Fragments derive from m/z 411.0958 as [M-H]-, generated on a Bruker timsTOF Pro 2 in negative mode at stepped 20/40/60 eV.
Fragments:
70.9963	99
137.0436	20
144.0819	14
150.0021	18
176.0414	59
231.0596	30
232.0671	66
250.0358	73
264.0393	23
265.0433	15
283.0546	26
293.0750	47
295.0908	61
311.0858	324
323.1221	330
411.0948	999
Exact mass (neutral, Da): 412.1028. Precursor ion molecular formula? C20H19N4O2S2-. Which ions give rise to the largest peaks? 311.0858 C17H15N2O2S-, 295.0908 C17H15N2OS-, 293.0750 C17H13N2OS-, 232.0671 C12H12N2OS-, 176.0414 C9H8N2S-. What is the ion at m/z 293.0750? C17H13N2OS-. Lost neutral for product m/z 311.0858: C3H4N2S. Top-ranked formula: C20H20N4O2S2. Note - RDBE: 13. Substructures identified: amide, benzene ring, thiophene. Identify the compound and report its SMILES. Cc1nnsc1C(=O)Nc1sc2c(c1C(=O)NCc1ccccc1)CCCC2. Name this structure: N-[3-(benzylcarbamoyl)-4,5,6,7-tetrahydro-1-benzothiophen-2-yl]-4-methyl-1,2,3-thiadiazole-5-carboxamide.
